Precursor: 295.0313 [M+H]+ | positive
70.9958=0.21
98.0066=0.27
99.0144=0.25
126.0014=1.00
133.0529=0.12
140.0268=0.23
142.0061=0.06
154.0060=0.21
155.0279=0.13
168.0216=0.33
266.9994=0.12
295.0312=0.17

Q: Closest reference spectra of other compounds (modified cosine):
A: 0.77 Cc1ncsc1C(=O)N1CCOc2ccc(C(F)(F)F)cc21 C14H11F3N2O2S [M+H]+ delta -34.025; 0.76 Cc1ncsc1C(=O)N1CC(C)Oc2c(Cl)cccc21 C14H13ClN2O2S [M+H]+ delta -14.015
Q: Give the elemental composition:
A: C13H11ClN2O2S
Q: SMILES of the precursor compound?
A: Cc1ncsc1C(=O)N1CCOc2c(Cl)cccc21
Q: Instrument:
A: Bruker timsTOF Pro 2
Q: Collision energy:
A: 40 eV
Q: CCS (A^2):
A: 165.6
